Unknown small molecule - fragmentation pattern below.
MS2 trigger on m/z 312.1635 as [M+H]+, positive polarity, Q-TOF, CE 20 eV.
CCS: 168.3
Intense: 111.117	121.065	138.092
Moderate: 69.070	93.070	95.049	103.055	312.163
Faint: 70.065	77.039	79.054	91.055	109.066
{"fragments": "138.092 C8H12NO+, 121.065 C8H9O+, 111.117 C8H15+, 103.055 C8H7+, 69.070 C5H9+", "diagnostic_ions": "70.065 = pyrrolinium (proline/pyrrolidine immonium)", "formula": "C16H25NO3S", "rdbe": "5", "smiles": "C1CCC(c2ccco2)N1S(=O)(=O)CC1(C)CCCCC1"}
